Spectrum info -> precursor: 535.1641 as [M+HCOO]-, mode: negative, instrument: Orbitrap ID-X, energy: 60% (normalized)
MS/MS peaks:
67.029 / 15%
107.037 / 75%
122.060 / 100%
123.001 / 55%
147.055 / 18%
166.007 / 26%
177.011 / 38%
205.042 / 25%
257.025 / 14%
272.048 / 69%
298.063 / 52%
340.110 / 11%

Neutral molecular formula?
C26H26N4O4S
What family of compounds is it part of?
Thienopyrimidines
Canonical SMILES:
COc1cccc(NC(=O)C2CCCN(c3nc4ccsc4c(=O)n3-c3cccc(OC)c3)C2)c1
So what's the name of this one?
N-(3-METHOXYPHENYL)-1-[3-(3-METHOXYPHENYL)-4-OXO-3H,4H-THIENO[3,2-D]PYRIMIDIN-2-YL]PIPERIDINE-3-CARBOXAMIDE
